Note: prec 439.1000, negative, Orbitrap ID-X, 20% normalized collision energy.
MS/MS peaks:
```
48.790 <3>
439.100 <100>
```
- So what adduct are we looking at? [M-H]-
- Provide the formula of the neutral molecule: C22H21ClN4O2S
